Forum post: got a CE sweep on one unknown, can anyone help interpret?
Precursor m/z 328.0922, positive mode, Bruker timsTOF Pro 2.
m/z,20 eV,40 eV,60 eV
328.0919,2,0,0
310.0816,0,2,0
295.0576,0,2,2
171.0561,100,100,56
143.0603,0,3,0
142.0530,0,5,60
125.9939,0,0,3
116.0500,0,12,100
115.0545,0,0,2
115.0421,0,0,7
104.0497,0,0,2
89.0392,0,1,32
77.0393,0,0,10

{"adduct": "[M+H]+", "fragments": "171.0561 C10H7N2O+, 142.0530 C9H6N2+", "formula": "C17H14FN3OS", "name": "N-[3-fluoro-4-(methylsulfanyl)phenyl]-1-phenyl-1H-pyrazole-3-carboxamide", "smiles": "n1(-c2ccccc2)ccc(C(=O)Nc2ccc(SC)c(F)c2)n1"}
